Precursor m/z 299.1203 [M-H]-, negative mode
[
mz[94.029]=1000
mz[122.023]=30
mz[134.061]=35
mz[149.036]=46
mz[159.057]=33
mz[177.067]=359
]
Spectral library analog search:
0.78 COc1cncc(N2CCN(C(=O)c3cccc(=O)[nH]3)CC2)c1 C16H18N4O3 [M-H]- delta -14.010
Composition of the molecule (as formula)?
C17H17FN2O2
Fragment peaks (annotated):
177.067 C9H9N2O2-, 149.036 C7H5N2O2-, 94.029 C5H4NO-
What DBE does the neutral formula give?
10
Any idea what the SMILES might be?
n1cccc(C(=O)N(CCc2cccc(F)c2)C2CC2)c1O
Which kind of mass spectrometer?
Bruker timsTOF Pro 2
Energy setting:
40 eV
CCS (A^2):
260.5
